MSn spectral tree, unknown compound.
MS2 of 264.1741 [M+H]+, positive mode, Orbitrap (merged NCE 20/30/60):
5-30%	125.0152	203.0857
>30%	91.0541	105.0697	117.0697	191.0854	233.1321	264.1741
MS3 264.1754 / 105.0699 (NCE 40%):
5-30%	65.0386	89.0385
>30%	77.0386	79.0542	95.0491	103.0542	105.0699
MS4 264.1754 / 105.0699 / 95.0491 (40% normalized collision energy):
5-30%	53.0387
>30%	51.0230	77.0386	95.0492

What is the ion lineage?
C19H22N+, minus C11H13N gives C8H9+
- Write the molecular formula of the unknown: C19H21N
- Molecular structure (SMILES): CNCCC=C1c2ccccc2CCc2ccccc21
- State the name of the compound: nortriptyline
